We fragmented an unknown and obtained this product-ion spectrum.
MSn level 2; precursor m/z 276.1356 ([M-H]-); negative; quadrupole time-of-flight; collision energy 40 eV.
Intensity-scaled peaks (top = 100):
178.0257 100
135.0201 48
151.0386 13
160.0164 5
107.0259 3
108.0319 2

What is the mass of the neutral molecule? 277.1426. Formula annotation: C14H19N3O3. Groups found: amide, methoxy, pyridine. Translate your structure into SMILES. C1CCC(C(=O)Nc2cnc(OC)c(C(N)=O)c2)CC1.
